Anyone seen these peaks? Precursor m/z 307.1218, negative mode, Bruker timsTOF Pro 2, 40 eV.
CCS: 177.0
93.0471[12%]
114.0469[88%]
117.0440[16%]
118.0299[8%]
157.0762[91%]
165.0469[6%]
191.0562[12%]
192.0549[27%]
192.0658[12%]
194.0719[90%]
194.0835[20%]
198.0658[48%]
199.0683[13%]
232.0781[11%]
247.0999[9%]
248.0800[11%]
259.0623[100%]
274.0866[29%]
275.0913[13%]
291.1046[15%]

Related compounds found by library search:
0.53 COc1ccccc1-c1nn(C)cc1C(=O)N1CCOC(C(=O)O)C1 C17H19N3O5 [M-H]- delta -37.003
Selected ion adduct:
[M-H]-
What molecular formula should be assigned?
C17H16N4O2
For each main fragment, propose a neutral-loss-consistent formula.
291.1046 C17H13N3O2-; 274.0866 C16H10N4O-; 259.0623 C15H7N4O-; 247.0999 C15H11N4-; 198.0658 C11H8N3O-; 165.0469 C11H5N2-; 157.0762 C10H9N2-; 93.0471 C5H5N2-
Substructure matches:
amide, methoxy, benzene ring, pyridine, pyrazole
Inferred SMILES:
COc1ccccc1-c1nn(C)cc1C(=O)Nc1ccncc1
